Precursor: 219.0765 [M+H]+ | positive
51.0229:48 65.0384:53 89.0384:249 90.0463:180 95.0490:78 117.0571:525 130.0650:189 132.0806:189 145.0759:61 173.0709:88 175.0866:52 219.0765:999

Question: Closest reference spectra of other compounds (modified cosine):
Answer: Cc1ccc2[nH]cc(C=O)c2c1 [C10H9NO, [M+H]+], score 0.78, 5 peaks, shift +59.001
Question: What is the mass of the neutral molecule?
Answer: 218.0691
Question: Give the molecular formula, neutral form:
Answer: C11H10N2O3
Question: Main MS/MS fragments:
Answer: 173.0709 C10H9N2O+; 95.0490 C6H7O+; 89.0384 C7H5+
Question: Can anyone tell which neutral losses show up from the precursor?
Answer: CH2O2 (formic acid (or H2O + CO)) to 173.0709
Question: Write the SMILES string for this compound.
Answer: c1cc(C(=O)O)ccc1-n1c(C)c[nH]c1=O
Question: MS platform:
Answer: Orbitrap ID-X, MSn scans merged into one pseudo-MS2
Question: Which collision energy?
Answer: merged NCE 20/40/45/60
